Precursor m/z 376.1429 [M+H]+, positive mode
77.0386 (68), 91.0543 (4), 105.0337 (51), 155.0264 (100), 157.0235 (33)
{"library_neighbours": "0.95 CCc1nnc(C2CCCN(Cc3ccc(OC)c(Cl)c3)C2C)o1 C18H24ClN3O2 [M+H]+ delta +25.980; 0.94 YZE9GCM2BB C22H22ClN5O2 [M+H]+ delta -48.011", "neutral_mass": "375.1350", "formula": "C19H22ClN3O3", "rdbe": "10", "smiles": "COc1ccc(CN(C)CC(=O)Nc2ccc(NC(C)=O)cc2)cc1Cl", "instrument": "Bruker timsTOF Pro 2", "collision_energy": "60 eV", "ccs": "193.7"}
